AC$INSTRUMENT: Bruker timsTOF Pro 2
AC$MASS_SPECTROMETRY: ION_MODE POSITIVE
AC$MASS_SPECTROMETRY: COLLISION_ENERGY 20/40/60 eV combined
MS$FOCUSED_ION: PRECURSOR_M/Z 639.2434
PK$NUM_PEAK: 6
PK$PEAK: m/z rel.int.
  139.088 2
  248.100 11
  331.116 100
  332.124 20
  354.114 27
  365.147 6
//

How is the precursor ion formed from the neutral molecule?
[2M+Na]+
MolecularFormula:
C17H16N4O2
Groups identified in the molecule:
amide, benzene ring, pyridine
Resolved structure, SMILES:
CNC(=O)Cc1noc(-c2cc(C3CC3)nc3ccccc23)n1
